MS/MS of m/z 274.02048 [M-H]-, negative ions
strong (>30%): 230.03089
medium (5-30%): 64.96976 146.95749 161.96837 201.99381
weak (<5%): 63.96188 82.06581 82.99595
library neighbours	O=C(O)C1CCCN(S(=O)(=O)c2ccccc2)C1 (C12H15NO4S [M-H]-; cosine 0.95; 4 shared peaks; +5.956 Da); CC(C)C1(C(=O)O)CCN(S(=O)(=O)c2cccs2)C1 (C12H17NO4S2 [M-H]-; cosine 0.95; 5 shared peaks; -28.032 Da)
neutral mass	275.0286
formula	C10H13NO4S2
smiles	O=C(O)C1CCCN(S(=O)(=O)c2cccs2)C1
instrument	Orbitrap ID-X
collision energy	NCE 30%
